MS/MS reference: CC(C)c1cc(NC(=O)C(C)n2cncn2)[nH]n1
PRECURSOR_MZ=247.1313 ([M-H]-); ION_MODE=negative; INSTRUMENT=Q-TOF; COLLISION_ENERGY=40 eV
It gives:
68.0262:0.67
124.0882:0.61
134.0359:0.23
135.0442:0.31
150.0675:1.00
178.0981:0.09
Ion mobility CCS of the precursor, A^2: 160.2
